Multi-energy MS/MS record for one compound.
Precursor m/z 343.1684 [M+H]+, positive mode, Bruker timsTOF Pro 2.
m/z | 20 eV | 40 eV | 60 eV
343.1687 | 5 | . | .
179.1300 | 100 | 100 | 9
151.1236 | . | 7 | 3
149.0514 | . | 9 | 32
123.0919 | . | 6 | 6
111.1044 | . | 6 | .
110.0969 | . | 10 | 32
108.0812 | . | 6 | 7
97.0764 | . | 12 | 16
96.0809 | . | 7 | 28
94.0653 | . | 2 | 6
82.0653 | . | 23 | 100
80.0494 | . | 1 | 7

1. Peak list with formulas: 149.0514 C8H6FN2+; 110.0969 C7H12N+; 96.0809 C6H10N+; 82.0653 C5H8N+
2. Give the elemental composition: C17H19FN6O
3. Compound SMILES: c1ccc(F)c(-c2noc(CN3CCCC(Cn4ccnn4)C3)n2)c1
